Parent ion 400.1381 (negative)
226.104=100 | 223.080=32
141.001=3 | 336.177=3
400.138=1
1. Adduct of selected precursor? [M-H]-
2. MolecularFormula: C22H24FNO3S
3. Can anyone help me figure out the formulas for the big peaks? 226.104 C15H13FN-; 223.080 C12H15O2S-; 141.001 C6H5O2S-
4. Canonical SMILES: O=C(NC1CC1c1cccc(F)c1)C1(S(=O)(=O)c2ccccc2)CCCCC1
5. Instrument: Bruker timsTOF Pro 2
6. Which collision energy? 20 eV
7. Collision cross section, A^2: 192.2
